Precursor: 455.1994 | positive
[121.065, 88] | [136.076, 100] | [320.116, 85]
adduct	[M+H]+
formula	C24H32ClFO5
fragments	121.065 C8H9O+
class	Lipids and lipid-like molecules > Steroids and steroid derivatives > Pregnane steroids
smiles	CC1(C)OC2CC3C4CCC5=CC(=O)CCC5(C)C4(F)C(O)CC3(C)C2(C(=O)CCl)O1
name	halcinonide
instrument	Orbitrap ID-X
collision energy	45% (normalized)
